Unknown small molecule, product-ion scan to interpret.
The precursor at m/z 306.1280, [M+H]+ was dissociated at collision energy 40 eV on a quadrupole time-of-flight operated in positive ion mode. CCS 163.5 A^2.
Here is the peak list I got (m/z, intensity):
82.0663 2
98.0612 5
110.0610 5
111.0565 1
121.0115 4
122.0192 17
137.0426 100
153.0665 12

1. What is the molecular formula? C15H19N3O2S
2. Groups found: urea, thioether, benzene ring
3. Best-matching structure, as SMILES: CSc1ccc(CNC(=O)NCc2c(C)noc2C)cc1
4. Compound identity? 3-[(3,5-dimethyl-1,2-oxazol-4-yl)methyl]-1-{[4-(methylsulfanyl)phenyl]methyl}urea
